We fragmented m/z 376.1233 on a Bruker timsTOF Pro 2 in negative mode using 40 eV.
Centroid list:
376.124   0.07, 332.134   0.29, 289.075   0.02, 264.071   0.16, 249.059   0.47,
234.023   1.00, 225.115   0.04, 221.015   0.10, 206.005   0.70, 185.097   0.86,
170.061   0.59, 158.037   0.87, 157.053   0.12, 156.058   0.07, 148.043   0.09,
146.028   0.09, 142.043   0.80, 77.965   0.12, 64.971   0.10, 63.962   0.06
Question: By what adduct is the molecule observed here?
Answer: [M-H]-
Question: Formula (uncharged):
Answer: C19H23NO5S
Question: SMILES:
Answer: c1(S(=O)(=O)N2CCC(C(=O)O)CC2)ccc(OCCC)c2ccccc12
